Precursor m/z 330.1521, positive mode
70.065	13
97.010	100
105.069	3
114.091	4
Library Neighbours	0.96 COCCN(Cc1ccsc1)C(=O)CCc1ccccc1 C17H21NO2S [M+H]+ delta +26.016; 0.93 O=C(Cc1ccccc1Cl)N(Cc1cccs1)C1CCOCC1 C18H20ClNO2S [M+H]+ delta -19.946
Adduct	[M+H]+
Neutral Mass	329.1449
Formula	C19H23NO2S
Rdbe	9
Smiles	O=C(CCc1ccccc1)N(Cc1cccs1)C1CCOCC1
Instrument	Orbitrap ID-X
Collision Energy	60% (normalized)
